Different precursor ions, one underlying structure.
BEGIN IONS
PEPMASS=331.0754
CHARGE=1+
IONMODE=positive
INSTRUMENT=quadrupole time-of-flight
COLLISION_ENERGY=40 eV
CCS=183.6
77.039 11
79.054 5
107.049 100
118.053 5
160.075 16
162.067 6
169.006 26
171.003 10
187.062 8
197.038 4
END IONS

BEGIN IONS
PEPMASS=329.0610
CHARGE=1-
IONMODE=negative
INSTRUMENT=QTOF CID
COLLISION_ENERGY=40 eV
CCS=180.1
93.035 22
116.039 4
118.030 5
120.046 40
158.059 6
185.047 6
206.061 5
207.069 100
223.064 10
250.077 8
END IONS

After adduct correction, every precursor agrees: 330.0681 from 331.0754 as [M+H]+, 330.0683 from 329.0610 as [M-H]-.
Composition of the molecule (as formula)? C16H14N2O4S
Assigned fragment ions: from the [M-H]- precursor, 116.039 C7H4N2-, 93.035 C6H5O-
Translate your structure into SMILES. CS(=O)(=O)c1ccc(-c2noc(Cc3cccc(O)c3)n2)cc1
